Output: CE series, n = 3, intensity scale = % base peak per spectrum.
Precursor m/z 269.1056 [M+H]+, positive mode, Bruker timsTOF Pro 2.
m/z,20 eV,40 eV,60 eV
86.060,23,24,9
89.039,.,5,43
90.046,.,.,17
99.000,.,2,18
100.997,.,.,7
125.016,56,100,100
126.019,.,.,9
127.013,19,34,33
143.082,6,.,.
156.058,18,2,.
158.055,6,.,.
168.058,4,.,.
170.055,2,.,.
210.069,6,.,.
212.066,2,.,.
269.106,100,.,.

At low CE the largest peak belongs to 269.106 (C13H18ClN2O2+); by high CE, 125.016 (C7H6Cl+) is largest.
{"formula": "C13H17ClN2O2", "smiles": "CN(Cc1ccccc1Cl)C(=O)C1CNCCO1", "name": "N-[(2-chlorophenyl)methyl]-N-methylmorpholine-2-carboxamide"}
